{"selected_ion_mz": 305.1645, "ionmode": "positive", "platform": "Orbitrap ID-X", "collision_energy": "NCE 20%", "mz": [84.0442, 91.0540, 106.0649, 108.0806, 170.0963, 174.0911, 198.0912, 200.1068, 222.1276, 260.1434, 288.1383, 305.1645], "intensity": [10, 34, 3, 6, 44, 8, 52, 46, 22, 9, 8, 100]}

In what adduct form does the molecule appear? [M+H]+
Based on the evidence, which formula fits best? C20H20N2O
In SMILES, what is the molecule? Cn1cc(C2CCC(=O)N2Cc2ccccc2)c2ccccc21
Which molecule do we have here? 1-benzyl-5-(1-methylindol-3-yl)pyrrolidin-2-one
